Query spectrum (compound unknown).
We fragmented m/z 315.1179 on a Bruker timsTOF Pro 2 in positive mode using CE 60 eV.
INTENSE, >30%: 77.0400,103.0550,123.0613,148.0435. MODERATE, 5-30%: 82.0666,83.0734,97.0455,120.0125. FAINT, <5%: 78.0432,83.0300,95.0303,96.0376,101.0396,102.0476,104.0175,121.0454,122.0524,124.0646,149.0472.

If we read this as [M+H]+, the neutral should be 315.1179 - 1.0073 = 314.1106 Da.
Taking C14H19FN2O3S from the 51 candidates at 10 ppm (+1.9 ppm error, RDBE 6).
Peak-by-peak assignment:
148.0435 C5H10NO2S+, loss of C9H10FNO
123.0613 C8H8F+, loss of C6H12N2O3S
121.0454 C8H6F+, loss of C6H14N2O3S
120.0125 C3H6NO2S+, loss of C11H14FNO
104.0175 C3H6NOS+, loss of C11H14FNO2
97.0455 C6H6F+, loss of C8H14N2O3S
95.0303 C6H4F+, loss of C8H16N2O3S
82.0666 C5H8N+, loss of C9H12FNO3S
The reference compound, Cc1ccc(CNC(=O)CN2CCS(=O)(=O)CC2)cc1F, has the formula C14H19FN2O3S.
